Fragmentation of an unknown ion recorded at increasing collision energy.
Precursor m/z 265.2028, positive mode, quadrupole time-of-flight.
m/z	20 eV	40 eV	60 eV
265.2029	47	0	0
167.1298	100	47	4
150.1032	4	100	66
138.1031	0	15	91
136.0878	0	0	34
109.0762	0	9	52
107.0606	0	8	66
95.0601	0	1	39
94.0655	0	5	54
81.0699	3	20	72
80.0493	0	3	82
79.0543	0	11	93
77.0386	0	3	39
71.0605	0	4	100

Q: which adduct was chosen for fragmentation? [M+H]+. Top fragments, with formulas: 167.1298 C8H15N4+; 150.1032 C8H12N3+; 138.1031 C7H12N3+; 136.0878 C7H10N3+; 109.0762 C6H9N2+; 107.0606 C6H7N2+; 95.0601 C5H7N2+; 94.0655 C6H8N+. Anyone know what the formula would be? C14H24N4O. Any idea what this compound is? [1-({[2-(dimethylamino)-6-methylpyrimidin-4-yl]methyl}amino)cyclopentyl]methanol. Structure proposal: Cc1cc(CNC2(CO)CCCC2)nc(N(C)C)n1.
